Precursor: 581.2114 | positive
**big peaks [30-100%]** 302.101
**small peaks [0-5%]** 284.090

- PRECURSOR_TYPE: [2M+Na]+
- what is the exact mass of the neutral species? 279.1107
- Determine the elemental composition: C14H17NO5
- MS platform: Bruker timsTOF Pro 2
- Energy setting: 20/40/60 eV combined
- CCS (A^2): 225.8
